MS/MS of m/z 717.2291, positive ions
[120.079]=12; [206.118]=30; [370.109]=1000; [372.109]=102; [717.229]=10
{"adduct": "[2M+Na]+", "formula": "C18H21NO4S", "precursor_ion": "C36H42N2NaO8S2+", "smiles": "CN(C(=O)c1occc1CS(=O)(=O)c1ccccc1)C1CCCC1", "instrument": "Bruker timsTOF Pro 2", "collision_energy": "stepped 20/40/60 eV", "ccs": "265.3"}
